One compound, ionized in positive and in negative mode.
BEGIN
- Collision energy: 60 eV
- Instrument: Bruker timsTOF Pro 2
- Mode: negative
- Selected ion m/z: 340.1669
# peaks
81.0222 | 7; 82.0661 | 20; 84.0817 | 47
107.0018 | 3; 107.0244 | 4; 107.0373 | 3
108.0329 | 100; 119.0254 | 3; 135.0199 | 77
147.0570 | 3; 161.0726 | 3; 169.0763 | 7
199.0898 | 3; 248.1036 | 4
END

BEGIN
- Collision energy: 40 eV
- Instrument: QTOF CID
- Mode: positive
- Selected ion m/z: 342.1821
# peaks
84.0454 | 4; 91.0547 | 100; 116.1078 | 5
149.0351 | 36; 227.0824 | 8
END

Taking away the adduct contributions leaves 341.1742 from 340.1669 as [M-H]-, 341.1748 from 342.1821 as [M+H]+.
formula	C19H23N3O3
fragments	from the [M+H]+ precursor, 227.0824 C13H11N2O2+; 149.0351 C7H5N2O2+; 116.1078 C6H14NO+; 91.0547 C7H7+; 84.0454 C4H6NO+
smiles	CC1CN(C(=O)Nc2ccnc(OCc3ccccc3)c2)CCCO1
